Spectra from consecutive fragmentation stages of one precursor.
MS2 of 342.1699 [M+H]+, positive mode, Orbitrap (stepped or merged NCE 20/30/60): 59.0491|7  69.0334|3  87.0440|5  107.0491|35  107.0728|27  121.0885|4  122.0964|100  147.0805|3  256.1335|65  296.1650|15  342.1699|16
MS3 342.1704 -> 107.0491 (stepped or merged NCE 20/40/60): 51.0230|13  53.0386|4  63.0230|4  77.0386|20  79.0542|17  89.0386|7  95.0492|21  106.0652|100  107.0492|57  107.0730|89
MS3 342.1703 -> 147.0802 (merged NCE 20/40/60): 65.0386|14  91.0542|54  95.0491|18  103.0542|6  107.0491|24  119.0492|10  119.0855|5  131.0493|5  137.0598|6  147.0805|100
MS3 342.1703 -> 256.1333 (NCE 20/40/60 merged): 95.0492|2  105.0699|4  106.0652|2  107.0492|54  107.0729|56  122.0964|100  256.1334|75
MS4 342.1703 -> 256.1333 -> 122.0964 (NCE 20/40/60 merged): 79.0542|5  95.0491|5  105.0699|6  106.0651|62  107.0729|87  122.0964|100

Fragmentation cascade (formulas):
C20H24NO4+ -(C13H17NO3)-> C7H7O+
C20H24NO4+ -(C10H13NO3)-> C10H11O+
C20H24NO4+ -(C4H6O2)-> C16H18NO2+ -(C8H6O2)-> C8H12N+
{"formula": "C20H23NO4", "class": "Phenoxyacetic acid derivatives", "smiles": "Cc1cc(C)cc(NC(=O)Cc2ccc(OC(C)(C)C(=O)O)cc2)c1", "name": "Efaproxiral"}
